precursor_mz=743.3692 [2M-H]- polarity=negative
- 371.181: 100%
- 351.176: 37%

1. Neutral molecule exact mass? 372.1885
2. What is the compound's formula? C16H23F3N6O
3. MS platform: Bruker timsTOF Pro 2
4. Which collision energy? 40 eV
5. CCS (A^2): 256.1
